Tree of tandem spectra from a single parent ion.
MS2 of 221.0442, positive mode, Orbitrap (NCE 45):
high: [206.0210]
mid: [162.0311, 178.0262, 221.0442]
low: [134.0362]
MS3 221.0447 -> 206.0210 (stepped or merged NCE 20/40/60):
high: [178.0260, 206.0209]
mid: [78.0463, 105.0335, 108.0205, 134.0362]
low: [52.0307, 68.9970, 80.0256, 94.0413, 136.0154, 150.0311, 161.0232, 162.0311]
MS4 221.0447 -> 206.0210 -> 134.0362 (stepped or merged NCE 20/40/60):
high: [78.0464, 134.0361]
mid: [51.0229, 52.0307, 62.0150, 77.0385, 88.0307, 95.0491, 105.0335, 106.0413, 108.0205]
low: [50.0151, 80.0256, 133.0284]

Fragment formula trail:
C11H9O5+ -(CH3)-> C10H6O5+ -(C2O3)-> C8H6O2+
Which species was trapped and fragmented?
[M+H]+
Deduce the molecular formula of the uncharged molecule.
C11H8O5
Candidate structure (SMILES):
COc1cccc2oc(C(=O)O)cc(=O)c12
Compound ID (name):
5-METHOXY-4-OXO-4H-CHROMENE-2-CARBOXYLIC ACID
